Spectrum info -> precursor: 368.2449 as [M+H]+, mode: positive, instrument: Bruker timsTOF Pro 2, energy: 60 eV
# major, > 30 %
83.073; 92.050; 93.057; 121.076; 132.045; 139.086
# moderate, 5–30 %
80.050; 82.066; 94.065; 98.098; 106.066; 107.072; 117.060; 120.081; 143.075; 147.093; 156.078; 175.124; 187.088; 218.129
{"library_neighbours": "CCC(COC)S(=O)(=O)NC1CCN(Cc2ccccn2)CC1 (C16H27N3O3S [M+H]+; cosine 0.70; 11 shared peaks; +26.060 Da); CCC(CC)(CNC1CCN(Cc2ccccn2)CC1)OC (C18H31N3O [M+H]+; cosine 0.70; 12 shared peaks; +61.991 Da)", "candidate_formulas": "C21H29N5O (+1.1 ppm), C18H33N5OS (-8.1 ppm), C18H39ClNO2P (-8.4 ppm), C19H39Cl2NO (-8.8 ppm); 23 CHNOPSFCl formulas within 10 ppm", "formula": "C21H29N5O", "precursor_ion": "C21H30N5O+", "fragments": "132.045 C8H6NO+, 93.057 C6H7N+, 92.050 C6H6N+", "smiles": "CN(C)Cc1cccc(NC(=O)NC2CCN(Cc3ccccn3)CC2)c1", "name": "3-{3-[(dimethylamino)methyl]phenyl}-1-{1-[(pyridin-2-yl)methyl]piperidin-4-yl}urea"}
